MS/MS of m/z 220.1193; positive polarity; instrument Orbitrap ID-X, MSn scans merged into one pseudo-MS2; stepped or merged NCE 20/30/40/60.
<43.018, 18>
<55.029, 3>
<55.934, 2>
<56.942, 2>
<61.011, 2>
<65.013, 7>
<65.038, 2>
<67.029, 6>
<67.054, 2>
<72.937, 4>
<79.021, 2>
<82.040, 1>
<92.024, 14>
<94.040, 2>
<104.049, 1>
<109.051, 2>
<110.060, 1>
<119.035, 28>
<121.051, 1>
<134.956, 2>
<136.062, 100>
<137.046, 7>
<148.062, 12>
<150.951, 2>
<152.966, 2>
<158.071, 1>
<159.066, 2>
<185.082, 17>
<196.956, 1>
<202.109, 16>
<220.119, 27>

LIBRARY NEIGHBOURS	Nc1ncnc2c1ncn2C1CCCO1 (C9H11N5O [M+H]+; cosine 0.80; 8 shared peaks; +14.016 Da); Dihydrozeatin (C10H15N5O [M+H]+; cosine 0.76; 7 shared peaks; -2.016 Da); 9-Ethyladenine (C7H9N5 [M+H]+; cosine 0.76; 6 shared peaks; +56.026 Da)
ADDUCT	[M+H]+
CANDIDATE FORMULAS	C10H13N5O (+0.1 ppm), C10H21NS2 (+2.2 ppm)
FORMULA	C10H13N5O
NEUTRAL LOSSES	H2O (water) to 202.109
SMILES	CC(=CCNc1ncnc2nc[nH]c12)CO
NAME	trans-Zeatin
REPORTED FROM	Zea mays, Solanum lycopersicum, among others
